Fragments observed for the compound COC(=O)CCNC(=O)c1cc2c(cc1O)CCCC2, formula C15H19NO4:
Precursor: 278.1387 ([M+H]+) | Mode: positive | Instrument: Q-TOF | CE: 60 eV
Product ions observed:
- > 30 %: 91.0542 [C7H7+]	107.0491 [C7H7O+]	132.0569 [C9H8O+]	175.0759 [C11H11O2+]
- 5–30 %: 77.0385 [C6H5+]	103.0542 [C8H7+]	115.0545 [C9H7+]	117.0701 [C9H9+]	119.0858 [C9H11+]	127.0547 [C10H7+]	128.0624 [C10H8+]	131.0493 [C9H7O+]
